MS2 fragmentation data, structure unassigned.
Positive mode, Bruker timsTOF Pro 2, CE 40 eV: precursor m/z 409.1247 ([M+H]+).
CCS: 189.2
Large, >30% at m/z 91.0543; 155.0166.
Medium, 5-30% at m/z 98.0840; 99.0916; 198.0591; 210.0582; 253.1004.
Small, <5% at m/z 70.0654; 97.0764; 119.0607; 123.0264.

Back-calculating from [M+H]+, 409.1247 - 1.0073 yields a neutral mass of 408.1174 Da.
Formula: C19H24N2O4S2, -0.8 ppm, RDBE 9 (one of 203 candidates at 10 ppm).
Key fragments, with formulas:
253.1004 C12H17N2O2S+, loss of C7H8O2S
210.0582 C10H12NO2S+, loss of C9H13NO2S
198.0591 C9H12NO2S+, loss of C10H13NO2S
155.0166 C7H7O2S+, loss of C12H18N2O2S
99.0916 C5H11N2+, loss of C14H14O4S2
98.0840 C5H10N2+, loss of C14H15O4S2
91.0543 C7H7+, loss of C12H18N2O4S2
70.0654 C4H8N+, loss of C15H17NO4S2
Final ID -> c1cc(C)ccc1S(=O)(=O)N1CCCN(S(=O)(=O)c2ccc(C)cc2)CC1 | C19H24N2O4S2
